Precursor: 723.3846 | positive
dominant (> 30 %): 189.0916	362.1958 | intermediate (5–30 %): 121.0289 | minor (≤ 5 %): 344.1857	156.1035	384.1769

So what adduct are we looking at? [2M+H]+
Which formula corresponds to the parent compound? C20H27NO5
What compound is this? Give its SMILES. O=C(O)CCN(C(=O)c1ccc(OC2CCCC2)cc1)C1CCOCC1
Assigned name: 3-{1-[4-(cyclopentyloxy)phenyl]-N-(oxan-4-yl)formamido}propanoic acid
Instrument: Bruker timsTOF Pro 2
Collision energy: 40 eV
Collision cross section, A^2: 278.6
